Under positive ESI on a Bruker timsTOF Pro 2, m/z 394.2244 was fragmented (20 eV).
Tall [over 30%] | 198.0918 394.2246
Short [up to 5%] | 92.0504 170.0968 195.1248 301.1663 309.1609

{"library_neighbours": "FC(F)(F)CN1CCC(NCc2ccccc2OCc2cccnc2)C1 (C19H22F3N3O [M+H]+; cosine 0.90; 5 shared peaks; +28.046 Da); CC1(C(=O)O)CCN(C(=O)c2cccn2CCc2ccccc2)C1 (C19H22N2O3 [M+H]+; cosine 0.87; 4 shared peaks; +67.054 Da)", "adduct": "[M+H]+", "formula": "C22H27N5O2", "smiles": "CN(C)c1noc(C2CCCN(Cc3ccccc3OCc3cccnc3)C2)n1"}
